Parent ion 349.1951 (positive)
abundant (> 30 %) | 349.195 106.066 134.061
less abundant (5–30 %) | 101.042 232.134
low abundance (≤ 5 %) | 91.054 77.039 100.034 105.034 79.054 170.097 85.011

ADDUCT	[M+H]+
CANDIDATE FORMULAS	C19H28N2O2S (+1.9 ppm), C11H24F4N6O2 (-5.4 ppm), C14H26F2N6S (-8.5 ppm), C16H30Cl2N4 (+8.8 ppm); 43 CHNOPSFCl formulas within 10 ppm
FORMULA	C19H28N2O2S
DIAGNOSTIC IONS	105.034 = benzoyl, 91.054 = benzyl/tropylium, 77.039 = phenyl
SMILES	O=C(NC1CCCSC1)c1ccc(CN2CCC(CO)CC2)cc1
INSTRUMENT	Bruker timsTOF Pro 2
COLLISION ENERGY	stepped 20/40/60 eV
CCS	198.2
